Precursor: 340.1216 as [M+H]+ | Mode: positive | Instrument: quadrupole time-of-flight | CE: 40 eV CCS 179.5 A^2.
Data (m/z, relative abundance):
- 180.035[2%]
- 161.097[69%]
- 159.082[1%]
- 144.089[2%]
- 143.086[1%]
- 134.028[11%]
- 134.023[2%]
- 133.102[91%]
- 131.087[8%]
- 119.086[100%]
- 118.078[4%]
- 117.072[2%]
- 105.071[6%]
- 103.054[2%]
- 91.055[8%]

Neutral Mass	339.1140
Precursor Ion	C16H22NO5S+
Fragments	161.097 C11H13O+; 134.028 C4H8NO2S+; 133.102 C10H13+; 131.087 C10H11+; 119.086 C9H11+; 118.078 C9H10+; 105.071 C8H9+; 91.055 C7H7+
Diagnostic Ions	91.055 = benzyl/tropylium
Formula	C16H21NO5S
Rdbe	7
Groups	carboxylic acid; amide; benzene ring
Smiles	Cc1cc(C)cc(CCC(=O)N2CCS(=O)(=O)CC2C(=O)O)c1
Name	4-[3-(3,5-dimethylphenyl)propanoyl]-1,1-dioxo-1lambda6-thiomorpholine-3-carboxylic acid
